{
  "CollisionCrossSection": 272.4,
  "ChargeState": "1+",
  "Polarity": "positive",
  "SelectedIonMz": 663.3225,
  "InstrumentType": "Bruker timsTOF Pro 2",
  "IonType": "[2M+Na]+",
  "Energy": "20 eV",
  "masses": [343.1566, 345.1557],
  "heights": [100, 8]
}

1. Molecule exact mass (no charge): 320.1671
2. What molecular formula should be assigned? C16H24N4OS
3. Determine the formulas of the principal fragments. 343.1566 C16H24N4NaOS+
